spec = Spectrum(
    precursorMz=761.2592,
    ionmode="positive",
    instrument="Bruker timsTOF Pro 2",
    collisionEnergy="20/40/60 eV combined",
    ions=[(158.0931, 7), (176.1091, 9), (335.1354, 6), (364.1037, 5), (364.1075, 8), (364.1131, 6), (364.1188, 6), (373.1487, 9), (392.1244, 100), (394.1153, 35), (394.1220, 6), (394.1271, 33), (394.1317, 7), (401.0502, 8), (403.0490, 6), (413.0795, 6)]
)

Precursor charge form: [2M+Na]+. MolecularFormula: C19H20ClN5O. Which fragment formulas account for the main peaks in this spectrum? 392.1244 C19H20ClN5NaO+. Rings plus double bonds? 12. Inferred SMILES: C(=O)(c1ccn(-c2ccccc2Cl)n1)N1CCC(c2c[nH]nc2C)CC1.
